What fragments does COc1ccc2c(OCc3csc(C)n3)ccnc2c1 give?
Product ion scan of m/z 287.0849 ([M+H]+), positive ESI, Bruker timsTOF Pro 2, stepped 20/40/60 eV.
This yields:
[70.9956]=32.0
[112.0218]=100.0
[176.0709]=3.3
[188.0708]=12.2
[246.0586]=2.0
[287.0851]=64.7
